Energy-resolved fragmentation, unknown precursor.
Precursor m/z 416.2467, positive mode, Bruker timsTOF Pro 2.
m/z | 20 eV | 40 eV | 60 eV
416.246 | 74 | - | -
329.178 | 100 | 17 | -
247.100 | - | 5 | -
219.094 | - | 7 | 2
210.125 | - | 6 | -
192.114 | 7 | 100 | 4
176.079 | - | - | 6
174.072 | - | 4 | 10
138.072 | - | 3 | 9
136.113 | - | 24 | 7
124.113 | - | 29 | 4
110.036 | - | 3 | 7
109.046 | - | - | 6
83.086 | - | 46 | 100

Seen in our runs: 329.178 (C18H22FN4O+) tops the low-energy scan, 83.086 (C6H11+) tops the high-energy scan.
1. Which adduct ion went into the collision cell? [M+H]+
2. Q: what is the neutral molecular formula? C22H30FN5O2
3. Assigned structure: Cc1c(C(=O)NCC(c2cccc(F)c2)N2CCOCC2)nnn1CC1CCCC1
